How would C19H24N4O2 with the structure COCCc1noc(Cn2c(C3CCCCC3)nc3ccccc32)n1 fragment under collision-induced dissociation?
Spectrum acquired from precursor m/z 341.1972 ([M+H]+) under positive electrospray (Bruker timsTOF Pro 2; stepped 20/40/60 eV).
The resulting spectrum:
strong (>30%): 341.199 [C19H25N4O2+]
medium (5-30%): 131.061 [C8H7N2+] 159.092 [C10H11N2+] 185.108 [C12H13N2+] 213.140 [C14H17N2+] 283.156 [C16H19N4O+]
weak (<5%): 145.077 [C9H9N2+]
